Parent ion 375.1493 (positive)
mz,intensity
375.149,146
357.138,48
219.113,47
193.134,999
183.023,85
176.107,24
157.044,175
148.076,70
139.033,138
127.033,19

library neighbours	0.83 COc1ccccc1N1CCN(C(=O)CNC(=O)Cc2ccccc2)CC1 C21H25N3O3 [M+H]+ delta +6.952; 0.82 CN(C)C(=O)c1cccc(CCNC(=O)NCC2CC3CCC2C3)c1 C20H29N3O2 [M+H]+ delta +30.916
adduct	[M+H]+
formula	C18H22N4O3S
fragments	357.138 C18H21N4O2S+; 219.113 C12H15N2O2+; 193.134 C11H17N2O+; 157.044 C6H9N2OS+; 148.076 C9H10NO+; 139.033 C6H7N2S+
smiles	CN(C)C(=O)c1cccc(CCNC(=O)Nc2nc3c(s2)COCC3)c1
name	N,N-dimethyl-3-{2-[({4H,6H,7H-pyrano[4,3-d][1,3]thiazol-2-yl}carbamoyl)amino]ethyl}benzamide
instrument	Bruker timsTOF Pro 2
collision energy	20 eV
ccs	184.4
